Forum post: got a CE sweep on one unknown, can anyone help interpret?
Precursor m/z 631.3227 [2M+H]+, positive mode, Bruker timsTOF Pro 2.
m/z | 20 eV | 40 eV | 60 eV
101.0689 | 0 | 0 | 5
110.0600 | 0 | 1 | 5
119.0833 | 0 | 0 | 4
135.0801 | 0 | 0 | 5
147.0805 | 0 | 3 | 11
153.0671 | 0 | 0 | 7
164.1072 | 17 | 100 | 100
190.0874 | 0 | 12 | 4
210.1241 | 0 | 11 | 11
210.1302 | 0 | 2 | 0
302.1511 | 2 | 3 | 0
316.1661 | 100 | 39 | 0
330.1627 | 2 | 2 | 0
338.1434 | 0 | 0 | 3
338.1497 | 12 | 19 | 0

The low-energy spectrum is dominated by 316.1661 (C17H22N3O3+), the high-energy spectrum by 164.1072 (C10H14NO+).
1. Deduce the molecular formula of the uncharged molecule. C17H21N3O3
2. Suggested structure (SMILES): c12ccccc1OCC(C)N(C(=O)NCCc1cc(C)no1)C2
3. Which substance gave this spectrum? 3-methyl-N-[2-(3-methyl-1,2-oxazol-5-yl)ethyl]-2,3,4,5-tetrahydro-1,4-benzoxazepine-4-carboxamide
